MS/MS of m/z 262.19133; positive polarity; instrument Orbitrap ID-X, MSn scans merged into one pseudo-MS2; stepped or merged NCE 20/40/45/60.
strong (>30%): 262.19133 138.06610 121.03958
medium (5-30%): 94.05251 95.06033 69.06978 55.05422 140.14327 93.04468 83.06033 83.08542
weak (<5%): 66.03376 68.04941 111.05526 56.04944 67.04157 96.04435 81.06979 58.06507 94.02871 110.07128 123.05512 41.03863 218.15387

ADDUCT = [M+H]+
FORMULA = C15H23N3O
PRECURSOR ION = C15H24N3O+
SMILES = CCC(NC(=O)Cc1cncnc1)C1CCCCC1
